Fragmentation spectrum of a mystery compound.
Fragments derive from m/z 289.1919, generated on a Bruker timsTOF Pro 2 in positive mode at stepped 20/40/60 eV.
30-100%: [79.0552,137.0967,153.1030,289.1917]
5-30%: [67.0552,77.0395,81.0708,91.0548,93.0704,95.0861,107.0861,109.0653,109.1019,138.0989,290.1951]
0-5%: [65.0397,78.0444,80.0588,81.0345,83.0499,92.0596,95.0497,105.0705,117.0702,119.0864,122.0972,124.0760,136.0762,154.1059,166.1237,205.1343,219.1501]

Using [M+H]+, the arithmetic 289.1919 - 1.0073 gives 288.1846 Da for M.
Formula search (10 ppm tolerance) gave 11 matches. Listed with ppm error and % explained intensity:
C14H25FN2O3 -1.0 ppm, 50%
C17H24N2O2 +2.9 ppm, 65%
C10H21FN8O +8.3 ppm, 64%
In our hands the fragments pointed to C17H24N2O2: +2.9 ppm, RDBE 7.
Identify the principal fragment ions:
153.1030 C8H13N2O+, loss of C9H12O
137.0967 C9H13O+, loss of C8H12N2O
91.0548 C7H7+, loss of C10H18N2O2
81.0708 C6H9+, loss of C11H16N2O2
79.0552 C6H7+, loss of C11H18N2O2
Matched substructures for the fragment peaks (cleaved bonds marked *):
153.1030 *NCc1noc2c1CCCC2
137.0967 *C1C2CCOC2C12CCC2
Confirmed: C1(NCc2noc3c2CCCC3)C2CCOC2C12CCC2 (C17H24N2O2).
